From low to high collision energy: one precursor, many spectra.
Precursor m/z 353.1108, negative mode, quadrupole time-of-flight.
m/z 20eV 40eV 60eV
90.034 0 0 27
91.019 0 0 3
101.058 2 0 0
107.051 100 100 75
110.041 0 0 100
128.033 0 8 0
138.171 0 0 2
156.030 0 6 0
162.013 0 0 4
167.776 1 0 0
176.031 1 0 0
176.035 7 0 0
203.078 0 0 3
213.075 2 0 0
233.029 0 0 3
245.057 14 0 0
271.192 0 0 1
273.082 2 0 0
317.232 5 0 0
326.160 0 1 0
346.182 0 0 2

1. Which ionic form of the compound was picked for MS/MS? [M-H]-
2. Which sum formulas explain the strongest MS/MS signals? 107.051 C7H7O-; 90.034 C6H4N-
3. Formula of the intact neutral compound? C17H17F3N2O3
4. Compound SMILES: Cc1cccc(OCCNC(=O)Cn2cc(C(F)(F)F)ccc2=O)c1
